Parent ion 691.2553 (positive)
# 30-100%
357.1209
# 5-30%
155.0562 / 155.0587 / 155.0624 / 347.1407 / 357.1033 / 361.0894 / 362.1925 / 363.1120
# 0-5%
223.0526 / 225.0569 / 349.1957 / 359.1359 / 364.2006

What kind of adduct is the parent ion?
[2M+Na]+
Provide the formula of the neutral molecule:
C20H18N2O3
Ring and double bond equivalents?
13
Detected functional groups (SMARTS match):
carboxylic acid; amide; nitrile; benzene ring
What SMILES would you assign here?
N#CCc1ccc(NC(=O)CC2(C(=O)O)Cc3ccccc3C2)cc1
Which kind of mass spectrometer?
Bruker timsTOF Pro 2
Collision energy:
40 eV
Collision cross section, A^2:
253.0
